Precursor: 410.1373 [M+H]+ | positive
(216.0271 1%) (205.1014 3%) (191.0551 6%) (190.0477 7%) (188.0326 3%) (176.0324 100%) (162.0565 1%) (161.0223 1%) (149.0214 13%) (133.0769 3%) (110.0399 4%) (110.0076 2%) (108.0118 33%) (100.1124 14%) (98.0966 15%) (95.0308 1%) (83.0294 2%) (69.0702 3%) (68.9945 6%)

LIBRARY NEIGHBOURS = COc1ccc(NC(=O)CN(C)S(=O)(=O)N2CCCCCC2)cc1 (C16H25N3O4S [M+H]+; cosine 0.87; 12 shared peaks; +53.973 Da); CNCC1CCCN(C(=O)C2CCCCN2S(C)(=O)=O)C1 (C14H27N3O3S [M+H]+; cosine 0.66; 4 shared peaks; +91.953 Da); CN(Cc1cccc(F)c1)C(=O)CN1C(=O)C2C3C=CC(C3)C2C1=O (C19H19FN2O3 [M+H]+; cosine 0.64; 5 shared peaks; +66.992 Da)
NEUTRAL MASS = 409.1283
CANDIDATE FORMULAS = C18H20F5NO4 (-3.0 ppm), C16H22F3N3O4S (+4.2 ppm), C19H19N7O2S (-5.1 ppm); 165 CHNOPSFCl formulas within 10 ppm
FORMULA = C16H22F3N3O4S
FRAGMENTS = 190.0477 C8H7F3NO+; 188.0326 C8H5F3NO+; 176.0324 C7H5F3NO+; 108.0118 C2H6NO2S+; 100.1124 C6H14N+; 98.0966 C6H12N+; 68.9945 CF3+
NAME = 2-{methyl[(4-methylpiperidin-1-yl)sulfonyl]amino}-N-[4-(trifluoromethoxy)phenyl]acetamide
SMILES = c1(NC(=O)CN(C)S(=O)(=O)N2CCC(C)CC2)ccc(OC(F)(F)F)cc1
INSTRUMENT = Bruker timsTOF Pro 2
COLLISION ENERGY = 60 eV
CCS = 191.6
